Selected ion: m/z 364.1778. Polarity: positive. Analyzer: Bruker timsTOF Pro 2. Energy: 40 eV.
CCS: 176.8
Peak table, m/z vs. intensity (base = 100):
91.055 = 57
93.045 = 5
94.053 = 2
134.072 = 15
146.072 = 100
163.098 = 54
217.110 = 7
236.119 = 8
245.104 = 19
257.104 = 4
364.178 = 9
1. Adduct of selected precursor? [M+H]+
2. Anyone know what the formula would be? C20H21N5O2
3. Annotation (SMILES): O=C(NCCc1nnc2ccccn12)C1CC(=O)N(Cc2ccccc2)C1
4. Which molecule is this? 1-benzyl-5-oxo-N-(2-{[1,2,4]triazolo[4,3-a]pyridin-3-yl}ethyl)pyrrolidine-3-carboxamide
